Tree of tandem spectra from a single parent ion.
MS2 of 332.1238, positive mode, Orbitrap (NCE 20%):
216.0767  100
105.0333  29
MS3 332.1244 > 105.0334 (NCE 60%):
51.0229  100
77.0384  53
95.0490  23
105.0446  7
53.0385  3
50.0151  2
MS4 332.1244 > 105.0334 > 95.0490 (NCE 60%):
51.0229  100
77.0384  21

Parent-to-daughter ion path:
C16H18N3O5+ -(C9H13N3O4)-> C7H5O+
Question: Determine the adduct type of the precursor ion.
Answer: [M+H]+
Question: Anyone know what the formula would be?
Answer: C16H17N3O5
Question: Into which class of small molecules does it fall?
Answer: Pyrimidine 2-deoxyribonucleosides
Question: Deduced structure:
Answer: C(O)C1OC(n2ccc(NC(=O)c3ccccc3)nc2=O)CC1O
Question: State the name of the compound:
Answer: N4-Benzoyl-2'-deoxycytidine
